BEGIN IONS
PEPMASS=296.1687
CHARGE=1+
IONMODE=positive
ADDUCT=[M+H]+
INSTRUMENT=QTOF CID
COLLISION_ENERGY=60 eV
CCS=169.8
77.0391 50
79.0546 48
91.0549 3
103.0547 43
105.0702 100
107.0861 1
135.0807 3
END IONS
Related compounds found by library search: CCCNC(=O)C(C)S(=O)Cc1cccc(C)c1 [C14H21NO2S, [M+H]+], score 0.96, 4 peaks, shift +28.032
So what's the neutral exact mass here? 295.1606
Formulas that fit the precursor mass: C14H19F2N5 (+1.9 ppm), C16H25NO2S (+2.8 ppm), C13H24ClF2N3 (-4.3 ppm), C12H25NO7 (-5.7 ppm), C13H23F2NO4 (+6.5 ppm); 13 CHNOPSFCl formulas within 10 ppm
So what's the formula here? C16H25NO2S
Best-matching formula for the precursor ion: C16H26NO2S+
Main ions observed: 105.0702 C8H9+; 103.0547 C8H7+; 91.0549 C7H7+; 79.0546 C6H7+; 77.0391 C6H5+
SMILES: COc1ccc(C)cc1CSC(C)C(=O)NC(C)(C)C
